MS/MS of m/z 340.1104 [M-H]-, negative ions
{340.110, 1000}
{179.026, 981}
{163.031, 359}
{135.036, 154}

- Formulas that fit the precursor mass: C18H16FN3O3 (+0.3 ppm), C11H24N3O5PS (+0.7 ppm), C11H16FN9OS (-1.7 ppm), C20H20ClNO2 (-1.7 ppm); 64 CHNOPSFCl formulas within 10 ppm
- What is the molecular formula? C18H16FN3O3
- Which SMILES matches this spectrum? CC(C)Oc1ccc(-c2nonc2NC(=O)c2ccc(F)cc2)cc1
- Which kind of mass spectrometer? Bruker timsTOF Pro 2
- Which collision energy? 20 eV
- Collision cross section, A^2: 259.5
